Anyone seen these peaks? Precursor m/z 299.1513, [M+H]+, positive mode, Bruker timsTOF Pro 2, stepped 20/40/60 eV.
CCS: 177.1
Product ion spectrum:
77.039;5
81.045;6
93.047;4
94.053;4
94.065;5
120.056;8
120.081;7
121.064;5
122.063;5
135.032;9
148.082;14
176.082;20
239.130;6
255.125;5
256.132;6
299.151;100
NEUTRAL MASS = 298.1430
PRECURSOR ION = C16H19N4O2+
FRAGMENTS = 176.082 C9H10N3O+, 135.032 C5H3N4O+, 120.056 C6H6N3+
DIAGNOSTIC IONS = 77.039 = phenyl
FORMULA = C16H18N4O2
RDBE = 10
GROUPS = amide; methoxy; aniline nitrogen; benzene ring; pyrrolidine
SMILES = COc1ccccc1NC(=O)c1ccc(N2CCCC2)nn1
